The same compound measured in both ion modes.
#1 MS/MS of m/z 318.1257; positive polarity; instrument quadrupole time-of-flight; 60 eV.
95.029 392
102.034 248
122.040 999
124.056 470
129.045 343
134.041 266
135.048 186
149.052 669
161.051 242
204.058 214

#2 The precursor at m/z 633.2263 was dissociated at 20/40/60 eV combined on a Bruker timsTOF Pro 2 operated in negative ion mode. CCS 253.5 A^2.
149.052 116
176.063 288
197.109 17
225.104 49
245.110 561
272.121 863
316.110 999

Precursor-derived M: 317.1184 from 318.1257 as [M+H]+, 317.1168 from 633.2263 as [2M-H]-.
What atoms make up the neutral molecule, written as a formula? C16H16FN3O3. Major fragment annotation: from the [2M-H]- precursor, 316.110 C16H15FN3O3-; 272.121 C15H15FN3O-; 176.063 C9H7FN3-. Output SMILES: O=C(O)C1(C(=O)Nc2cnn(-c3ccccc3F)c2)CCCC1.
